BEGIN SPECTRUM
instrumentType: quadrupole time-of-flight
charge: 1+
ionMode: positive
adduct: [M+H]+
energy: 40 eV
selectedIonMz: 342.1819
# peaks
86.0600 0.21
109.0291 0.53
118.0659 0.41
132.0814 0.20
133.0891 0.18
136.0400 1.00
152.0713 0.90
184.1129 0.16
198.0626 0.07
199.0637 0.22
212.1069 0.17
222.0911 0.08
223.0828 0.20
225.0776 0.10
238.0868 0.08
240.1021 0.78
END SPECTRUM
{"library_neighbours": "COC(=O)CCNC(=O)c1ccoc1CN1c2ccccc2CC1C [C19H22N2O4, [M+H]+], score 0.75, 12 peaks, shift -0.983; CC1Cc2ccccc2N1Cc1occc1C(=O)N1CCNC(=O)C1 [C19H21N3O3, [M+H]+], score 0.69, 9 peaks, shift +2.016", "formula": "C19H23N3O3", "smiles": "CCNC(=O)CNC(=O)c1ccoc1CN1c2ccccc2CC1C", "name": "N-ethyl-2-({2-[(2-methyl-2,3-dihydro-1H-indol-1-yl)methyl]furan-3-yl}formamido)acetamide"}
